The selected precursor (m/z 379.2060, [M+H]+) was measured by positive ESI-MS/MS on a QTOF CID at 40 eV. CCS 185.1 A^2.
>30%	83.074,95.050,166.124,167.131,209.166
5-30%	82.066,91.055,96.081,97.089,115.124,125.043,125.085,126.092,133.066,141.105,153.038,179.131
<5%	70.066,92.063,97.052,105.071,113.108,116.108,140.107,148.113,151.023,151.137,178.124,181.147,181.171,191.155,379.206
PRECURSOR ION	C20H31N2O3S+
FRAGMENTS	209.166 C12H21N2O+; 167.131 C10H17NO+; 166.124 C10H16NO+; 153.038 C8H9OS+; 133.066 C9H9O+; 115.124 C6H15N2+; 95.050 C6H7O+; 83.074 C5H9N+
FORMULA	C20H30N2O3S
RDBE	7
SMILES	N(C)CC1CCN(C(=O)C2(S(=O)(=O)c3cc(C)ccc3C)CCCC2)C1
NAME	({1-[1-(2,5-dimethylbenzenesulfonyl)cyclopentanecarbonyl]pyrrolidin-3-yl}methyl)(methyl)amine
